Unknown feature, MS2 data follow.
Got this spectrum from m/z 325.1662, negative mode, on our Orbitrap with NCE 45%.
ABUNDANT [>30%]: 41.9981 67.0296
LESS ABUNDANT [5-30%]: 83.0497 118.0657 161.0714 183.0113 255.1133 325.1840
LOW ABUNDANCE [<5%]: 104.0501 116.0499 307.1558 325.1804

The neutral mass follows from [M-H]- as 325.1662 + 1.0073 = 326.1735 Da.
17 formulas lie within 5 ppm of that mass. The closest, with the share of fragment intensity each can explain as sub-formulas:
C10H26N6O4S -0.5 ppm, 80%
C11H19FN10O +2.3 ppm, 92%
C18H22N4O2 -2.5 ppm, 97%
Scoring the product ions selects C18H22N4O2 (mass error -2.5 ppm, RDBE 10).
Here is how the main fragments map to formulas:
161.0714 C9H9N2O-, loss of C9H12N2O
118.0657 C8H8N-, loss of C10H13N3O2
83.0497 C5H7O-, loss of C13H14N4O
67.0296 C3H3N2-, loss of C15H18N2O2
41.9981 CNO-, loss of C17H21N3O; cyanate
Possible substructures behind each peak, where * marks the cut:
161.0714 *NC(=O)c1ccnc2c1CCC2
118.0657 *c1ccnc2c1CCC2
83.0497 *C1CC(*)C(O)C1
67.0296 *n1cccn1
Spectrum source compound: c1cnc2c(c1C(=O)NC1CC(Cn3cccn3)CC1O)CCC2, C18H22N4O2.
